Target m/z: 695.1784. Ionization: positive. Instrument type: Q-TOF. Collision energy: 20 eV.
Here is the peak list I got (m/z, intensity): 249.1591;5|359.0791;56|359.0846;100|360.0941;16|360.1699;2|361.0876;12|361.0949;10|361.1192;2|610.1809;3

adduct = [2M+Na]+
formula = C16H17FN2O3S
